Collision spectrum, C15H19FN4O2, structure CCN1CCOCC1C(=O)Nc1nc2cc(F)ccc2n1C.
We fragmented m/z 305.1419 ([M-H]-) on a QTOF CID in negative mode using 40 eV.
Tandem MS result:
149.0397 | 392
164.0628 | 1000 (C8H7FN3-)
275.1323 | 65 (C14H16FN4O-)
305.1418 | 43 (C15H18FN4O2-)
Ion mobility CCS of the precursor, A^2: 172.8
